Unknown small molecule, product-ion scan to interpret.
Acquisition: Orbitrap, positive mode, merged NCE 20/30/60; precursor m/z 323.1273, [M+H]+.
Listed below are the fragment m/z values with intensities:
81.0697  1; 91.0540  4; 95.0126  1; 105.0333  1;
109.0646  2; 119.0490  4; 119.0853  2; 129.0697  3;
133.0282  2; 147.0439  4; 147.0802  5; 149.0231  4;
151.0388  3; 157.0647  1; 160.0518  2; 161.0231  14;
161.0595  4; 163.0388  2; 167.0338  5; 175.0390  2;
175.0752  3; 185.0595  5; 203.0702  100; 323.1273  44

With [M+H]+ as the ion type, we get M = 323.1273 - 1.0073 = 322.1200.
29 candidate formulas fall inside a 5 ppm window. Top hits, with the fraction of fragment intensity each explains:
C18H20F2OS -0.8 ppm, 87%
C20H18O4 -1.5 ppm, 100%
C14H19N4O3P +1.7 ppm, 97%
C13H15FN6O3 +3.3 ppm, 97%
C15H21F3O2S -4.4 ppm, 85%
Coverage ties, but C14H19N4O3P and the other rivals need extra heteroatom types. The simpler C20H18O4 is right (-1.5 ppm; RDBE 12).
Interpreting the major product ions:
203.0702 C12H11O3+, loss of C8H8O
185.0595 C12H9O2+, loss of C8H10O2
161.0595 C10H9O2+, loss of C10H10O2
161.0231 C9H5O3+, loss of C11H14O
147.0802 C10H11O+, loss of C10H8O3
Which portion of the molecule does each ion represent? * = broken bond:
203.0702 *C(=O)c1ccc2c(c1O)C=CC(C)(C)O2
185.0595 *C(=O)c1ccc2c(c1*)C=CC(C)(C)O2
Origin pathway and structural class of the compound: Shikimates and Phenylpropanoids / Flavonoids / Chalcones
Which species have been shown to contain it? Dorstenia poinsettifolia, Dorstenia barteri, Dorstenia mannii, Ulex parviflorus and others
These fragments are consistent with Isobavachromene, C20H18O4 (CC1(C)C=Cc2c(ccc(C(=O)C=Cc3ccc(O)cc3)c2O)O1).
